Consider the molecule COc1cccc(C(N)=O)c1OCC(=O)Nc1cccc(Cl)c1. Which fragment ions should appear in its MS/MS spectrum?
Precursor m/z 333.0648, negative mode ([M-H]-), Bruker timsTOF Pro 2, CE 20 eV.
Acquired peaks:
# >30%
276.0435 / 166.0506 / 333.0653 / 275.0600
# 5-30%
315.0554 / 206.0462 / 126.0115 / 151.0280
CCS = 177.1
